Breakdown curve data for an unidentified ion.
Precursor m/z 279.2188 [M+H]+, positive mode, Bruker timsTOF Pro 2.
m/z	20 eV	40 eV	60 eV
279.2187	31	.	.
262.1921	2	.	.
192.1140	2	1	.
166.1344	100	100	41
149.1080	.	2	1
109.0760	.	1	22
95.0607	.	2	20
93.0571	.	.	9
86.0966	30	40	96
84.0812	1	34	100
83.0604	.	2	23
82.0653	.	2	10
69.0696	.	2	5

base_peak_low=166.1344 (C9H16N3+); base_peak_high=84.0812 (C5H10N+)
1. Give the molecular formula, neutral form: C15H26N4O
2. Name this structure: 2-amino-3-methyl-1-[4-(1-methyl-1H-pyrazol-5-yl)piperidin-1-yl]pentan-1-one
3. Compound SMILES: CCC(C)C(N)C(=O)N1CCC(c2ccnn2C)CC1
